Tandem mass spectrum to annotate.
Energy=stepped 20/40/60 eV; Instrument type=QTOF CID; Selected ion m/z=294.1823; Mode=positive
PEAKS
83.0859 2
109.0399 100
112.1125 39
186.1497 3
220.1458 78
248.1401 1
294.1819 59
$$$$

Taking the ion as [M+H]+, the neutral mass is 294.1823 - 1.0073 = 293.1750 Da.
The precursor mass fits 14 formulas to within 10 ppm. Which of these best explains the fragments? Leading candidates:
C12H24FN3O4 -0.2 ppm, 55%
C13H28NO4P -1.9 ppm, 55%
C15H23N3O3 +3.7 ppm, 100%
The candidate C15H23N3O3 wins on explained fragment intensity; error +3.7 ppm, RDBE 6.
The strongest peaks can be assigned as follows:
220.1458 C12H18N3O+, loss of C3H6O2
112.1125 C7H14N+, loss of C8H10N2O3
109.0399 C5H5N2O+, loss of C10H19NO2
Parts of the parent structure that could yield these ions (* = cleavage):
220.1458 *C1(C(C)C)CCN(C(=O)c2cc(C)n[nH]2)C1
112.1125 *N1CCC(*)(C(C)C)C1
109.0399 *C(=O)c1cc(C)n[nH]1
The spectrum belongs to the C15H23N3O3 compound CCOC(=O)C1(C(C)C)CCN(C(=O)c2cc(C)n[nH]2)C1.
